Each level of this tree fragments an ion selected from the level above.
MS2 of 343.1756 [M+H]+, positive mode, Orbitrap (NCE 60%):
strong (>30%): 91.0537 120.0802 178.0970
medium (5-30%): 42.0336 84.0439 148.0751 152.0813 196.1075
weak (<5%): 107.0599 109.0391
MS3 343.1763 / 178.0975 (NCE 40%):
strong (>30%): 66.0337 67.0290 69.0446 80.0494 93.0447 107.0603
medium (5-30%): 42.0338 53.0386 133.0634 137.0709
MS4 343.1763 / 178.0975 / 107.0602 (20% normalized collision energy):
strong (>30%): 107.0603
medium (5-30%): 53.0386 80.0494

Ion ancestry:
C18H23N4O3+, minus C9H11NO2 gives C9H12N3O+, minus C3H5NO gives C6H7N2+
- Molecular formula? C18H22N4O3
- What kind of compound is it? Anilides
- Any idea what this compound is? N-METHYL-2-[4-METHYL-2-(MORPHOLIN-4-YL)-6-OXO-1,6-DIHYDROPYRIMIDIN-1-YL]-N-PHENYLACETAMIDE
- Structure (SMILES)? Cc1cc(=O)n(CC(=O)N(C)c2ccccc2)c(N2CCOCC2)n1
